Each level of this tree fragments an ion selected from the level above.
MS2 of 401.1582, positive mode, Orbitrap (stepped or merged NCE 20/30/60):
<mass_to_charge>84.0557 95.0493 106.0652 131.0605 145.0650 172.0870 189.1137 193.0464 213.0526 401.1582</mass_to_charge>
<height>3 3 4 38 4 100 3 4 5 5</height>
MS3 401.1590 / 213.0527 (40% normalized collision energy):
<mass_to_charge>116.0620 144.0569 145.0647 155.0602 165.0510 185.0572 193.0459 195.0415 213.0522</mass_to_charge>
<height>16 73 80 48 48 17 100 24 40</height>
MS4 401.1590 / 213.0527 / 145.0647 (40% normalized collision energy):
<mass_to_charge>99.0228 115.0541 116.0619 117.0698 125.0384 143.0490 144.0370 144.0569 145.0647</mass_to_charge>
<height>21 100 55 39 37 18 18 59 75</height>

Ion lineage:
C21H20F3N4O+, minus C10H12N4 gives C11H8F3O+
Adduct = [M+H]+
Formula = C21H19F3N4O
Smiles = n1[nH]c(C)nc1C(NC(=O)C1CC1c1ccc(C(F)(F)F)cc1)c1ccccc1
